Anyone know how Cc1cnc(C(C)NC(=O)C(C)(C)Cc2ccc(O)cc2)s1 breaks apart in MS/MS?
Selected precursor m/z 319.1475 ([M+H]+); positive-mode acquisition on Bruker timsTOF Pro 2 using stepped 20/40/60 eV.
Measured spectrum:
Strong (above 30% of base peak): m/z 107.049 126.038 149.096
Medium (5-30%): m/z 77.039 121.065 319.148
Weak (below 5%): m/z 73.011
Collision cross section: 171.3
